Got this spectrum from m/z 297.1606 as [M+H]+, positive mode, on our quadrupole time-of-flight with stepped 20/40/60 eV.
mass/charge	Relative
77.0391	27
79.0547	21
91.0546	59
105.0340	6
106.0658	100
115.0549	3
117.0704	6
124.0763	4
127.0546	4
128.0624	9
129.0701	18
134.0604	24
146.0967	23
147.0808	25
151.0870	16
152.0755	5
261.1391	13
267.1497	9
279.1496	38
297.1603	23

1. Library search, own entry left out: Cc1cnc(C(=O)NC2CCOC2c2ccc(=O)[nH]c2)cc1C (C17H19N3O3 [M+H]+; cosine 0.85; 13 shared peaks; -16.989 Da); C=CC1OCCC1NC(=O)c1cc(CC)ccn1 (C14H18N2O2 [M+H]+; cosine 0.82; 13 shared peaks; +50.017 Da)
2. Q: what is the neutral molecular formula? C18H20N2O2
3. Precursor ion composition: C18H21N2O2+
4. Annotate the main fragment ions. 279.1496 C18H19N2O+; 106.0658 C7H8N+; 91.0546 C7H7+
5. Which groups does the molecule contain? amide, benzene ring, pyridine
6. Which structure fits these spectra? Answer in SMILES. Cc1cnc(C(=O)NC2CCOC2c2ccccc2)cc1C
